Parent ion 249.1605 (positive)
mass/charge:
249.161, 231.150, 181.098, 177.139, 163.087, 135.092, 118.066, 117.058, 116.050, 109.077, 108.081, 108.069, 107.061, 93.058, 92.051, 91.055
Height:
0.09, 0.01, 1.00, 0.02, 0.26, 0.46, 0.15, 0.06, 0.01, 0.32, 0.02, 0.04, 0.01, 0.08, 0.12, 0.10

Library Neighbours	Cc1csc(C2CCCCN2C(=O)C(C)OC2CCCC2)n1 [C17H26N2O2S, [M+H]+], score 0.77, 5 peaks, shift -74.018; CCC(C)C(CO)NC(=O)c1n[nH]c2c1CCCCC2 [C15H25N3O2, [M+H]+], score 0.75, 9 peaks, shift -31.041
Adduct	[M+H]+
Neutral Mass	248.1525
Formula	C14H20N2O2
Fragments	181.098 C9H13N2O2+; 163.087 C9H11N2O+; 135.092 C8H11N2+; 118.066 C8H8N+; 109.077 C6H9N2+
Rdbe	6
Smiles	CC(O)C(=O)Nc1cccc(NC2CCCC2)c1
Instrument	Bruker timsTOF Pro 2
Collision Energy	stepped 20/40/60 eV
Ccs	163.8
